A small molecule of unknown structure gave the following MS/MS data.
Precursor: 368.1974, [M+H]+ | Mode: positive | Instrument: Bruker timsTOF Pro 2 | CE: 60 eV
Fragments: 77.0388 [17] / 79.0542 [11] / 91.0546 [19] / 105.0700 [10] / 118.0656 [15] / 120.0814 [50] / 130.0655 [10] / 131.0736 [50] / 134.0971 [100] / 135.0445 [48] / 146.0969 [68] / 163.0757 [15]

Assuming [M+H]+, what neutral mass results? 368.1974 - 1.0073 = 367.1901 Da.
Tolerance 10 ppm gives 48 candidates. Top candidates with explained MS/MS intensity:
C21H25N3O3 +1.4 ppm, 100%
C18H26FN3O4 -1.7 ppm, 100%
C19H30NO4P -3.1 ppm, 100%
Tied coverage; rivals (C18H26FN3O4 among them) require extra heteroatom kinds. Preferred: C21H25N3O3, +1.4 ppm, RDBE 11.
Product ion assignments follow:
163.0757 C10H11O2+, loss of C11H15N3O
146.0969 C10H12N+, loss of C11H14N2O3
135.0445 C8H7O2+, loss of C13H19N3O
134.0971 C9H12N+, loss of C12H14N2O3
131.0736 C9H9N+, loss of C12H17N2O3
120.0814 C8H10N+, loss of C13H16N2O3
118.0656 C8H8N+, loss of C13H18N2O3
91.0546 C7H7+, loss of C14H19N3O3; benzyl/tropylium
77.0388 C6H5+, loss of C15H21N3O3; phenyl
Rough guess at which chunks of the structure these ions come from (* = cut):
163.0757 *Cc1cccc2c1OCCCO2
146.0969 *CCN(C)c1ccccc1C*
91.0546 *Cc1ccccc1*
77.0388 *c1ccccc1*
Identified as CN1CCN(C(=O)NCc2cccc3c2OCCCO3)Cc2ccccc21 (molecular formula C21H25N3O3).
